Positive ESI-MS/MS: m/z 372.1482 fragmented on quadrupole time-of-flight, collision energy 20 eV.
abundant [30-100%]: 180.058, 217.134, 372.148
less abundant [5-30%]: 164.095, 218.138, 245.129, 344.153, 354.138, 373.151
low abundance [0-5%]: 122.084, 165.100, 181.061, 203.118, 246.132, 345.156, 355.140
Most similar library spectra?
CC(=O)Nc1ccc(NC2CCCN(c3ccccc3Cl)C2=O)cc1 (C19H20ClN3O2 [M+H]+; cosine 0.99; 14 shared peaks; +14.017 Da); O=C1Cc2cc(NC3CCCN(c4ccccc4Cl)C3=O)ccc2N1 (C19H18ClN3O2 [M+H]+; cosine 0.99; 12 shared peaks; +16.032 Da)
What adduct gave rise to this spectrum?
[M+H]+
Which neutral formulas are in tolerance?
C20H22ClN3O2 (+2.3 ppm), C13H16F3N9O (-5.6 ppm), C21H17N5O2 (+7.3 ppm), C13H27ClFN5S2 (+7.8 ppm), C21H25NOS2 (+8.5 ppm); 77 CHNOPSFCl formulas within 10 ppm
Top-ranked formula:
C20H22ClN3O2
Identify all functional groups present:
amide; lactam; aniline nitrogen; benzene ring; aryl chloride
Exam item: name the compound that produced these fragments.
N-(4-{[1-(2-chlorophenyl)-2-oxopiperidin-3-yl]amino}-2-methylphenyl)acetamide
Proposed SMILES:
CC(=O)Nc1ccc(NC2CCCN(c3ccccc3Cl)C2=O)cc1C
